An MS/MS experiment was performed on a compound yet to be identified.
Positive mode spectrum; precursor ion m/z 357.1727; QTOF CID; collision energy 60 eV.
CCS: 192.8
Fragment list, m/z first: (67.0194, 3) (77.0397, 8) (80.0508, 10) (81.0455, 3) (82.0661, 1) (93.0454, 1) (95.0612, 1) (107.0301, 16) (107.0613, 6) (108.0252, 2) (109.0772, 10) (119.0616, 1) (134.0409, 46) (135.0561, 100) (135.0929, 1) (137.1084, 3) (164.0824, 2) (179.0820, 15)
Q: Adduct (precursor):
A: [M+H]+
Q: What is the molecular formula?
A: C19H21FN4O2
Q: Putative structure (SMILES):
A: CCn1nc2c(c1C(=O)NCc1ccc(C#N)cc1F)CC(C)OC2C
